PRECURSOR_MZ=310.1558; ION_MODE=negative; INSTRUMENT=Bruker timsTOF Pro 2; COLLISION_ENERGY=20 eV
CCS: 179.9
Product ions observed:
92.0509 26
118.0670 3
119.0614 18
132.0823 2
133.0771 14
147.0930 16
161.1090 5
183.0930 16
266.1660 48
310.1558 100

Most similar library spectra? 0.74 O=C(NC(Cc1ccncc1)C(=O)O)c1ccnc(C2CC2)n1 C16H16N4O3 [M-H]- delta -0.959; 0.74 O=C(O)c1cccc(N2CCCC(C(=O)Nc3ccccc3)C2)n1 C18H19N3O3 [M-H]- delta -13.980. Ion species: [M-H]-. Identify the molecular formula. C18H21N3O2. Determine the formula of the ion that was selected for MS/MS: C18H20N3O2-. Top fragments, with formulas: 266.1660 C17H20N3-, 119.0614 C7H7N2-, 92.0509 C6H6N-. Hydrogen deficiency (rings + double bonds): 10. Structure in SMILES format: CC1CN(Cc2ncccc2C(=O)O)CCN1c1ccccc1. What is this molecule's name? 2-[(3-methyl-4-phenylpiperazin-1-yl)methyl]pyridine-3-carboxylic acid.
